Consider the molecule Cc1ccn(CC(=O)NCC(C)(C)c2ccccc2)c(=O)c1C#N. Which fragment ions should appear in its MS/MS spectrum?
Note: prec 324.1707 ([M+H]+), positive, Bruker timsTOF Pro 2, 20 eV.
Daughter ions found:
+++ above 30% of base peak: [175.0516]
++ 5-30%: [147.0558, 150.1287]
Ion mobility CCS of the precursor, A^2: 179.3
